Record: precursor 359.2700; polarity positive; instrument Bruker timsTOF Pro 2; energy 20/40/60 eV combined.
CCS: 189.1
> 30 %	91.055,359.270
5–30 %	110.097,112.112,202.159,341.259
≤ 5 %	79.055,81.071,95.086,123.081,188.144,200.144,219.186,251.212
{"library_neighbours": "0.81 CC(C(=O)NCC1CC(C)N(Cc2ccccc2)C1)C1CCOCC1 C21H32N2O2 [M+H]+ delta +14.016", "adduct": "[M+H]+", "neutral_mass": "358.2620", "formula": "C22H34N2O2", "diagnostic_ions": "91.055 = benzyl/tropylium", "rdbe": "7", "groups": "amide, alcohol, tertiary amine, benzene ring", "smiles": "O=C(CC1CCCCC1O)NCC1CCCCN(Cc2ccccc2)C1"}
